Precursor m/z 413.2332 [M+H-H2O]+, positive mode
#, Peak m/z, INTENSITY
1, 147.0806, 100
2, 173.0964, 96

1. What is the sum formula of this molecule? C25H34O6
2. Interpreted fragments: 173.0964 C12H13O+; 147.0806 C10H11O+
3. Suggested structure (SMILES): CCCC1OC2CC3C4CCC5=CC(=O)C=CC5(C)C4C(O)CC3(C)C2(C(=O)CO)O1
4. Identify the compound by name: budesonide
5. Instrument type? Orbitrap ID-X
6. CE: 30% (normalized)
